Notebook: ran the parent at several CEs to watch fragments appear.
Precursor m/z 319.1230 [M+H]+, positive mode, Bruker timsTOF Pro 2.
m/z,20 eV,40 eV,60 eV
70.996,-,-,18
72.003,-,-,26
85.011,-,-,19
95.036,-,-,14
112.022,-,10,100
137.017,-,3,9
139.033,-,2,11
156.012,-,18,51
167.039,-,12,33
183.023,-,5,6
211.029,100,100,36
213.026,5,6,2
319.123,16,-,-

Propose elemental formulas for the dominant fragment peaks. 167.039 C6H7N4S+
Formula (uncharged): C15H18N4O2S
What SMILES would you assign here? C#CCC(OC(=O)c1sc(-c2nnc[nH]2)nc1C)C(C)(C)C
